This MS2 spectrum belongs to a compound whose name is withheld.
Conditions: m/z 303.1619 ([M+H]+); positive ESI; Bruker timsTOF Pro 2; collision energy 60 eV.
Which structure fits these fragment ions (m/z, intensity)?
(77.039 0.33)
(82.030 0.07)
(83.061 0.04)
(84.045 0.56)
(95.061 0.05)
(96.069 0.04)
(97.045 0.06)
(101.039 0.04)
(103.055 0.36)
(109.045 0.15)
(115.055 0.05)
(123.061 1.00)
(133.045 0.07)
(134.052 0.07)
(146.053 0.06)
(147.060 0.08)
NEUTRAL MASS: 302.1543
PRECURSOR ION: C16H20FN4O+
FRAGMENTS: 123.061 C8H8F+; 103.055 C8H7+; 84.045 C4H6NO+
DIAGNOSTIC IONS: 109.045 = fluorobenzyl
FORMULA: C16H19FN4O
RDBE: 9
GROUPS: amide, benzene ring, piperidine, aryl fluoride
SMILES: Cc1cc(F)ccc1C1CCN(C(=O)c2cn(C)nn2)CC1
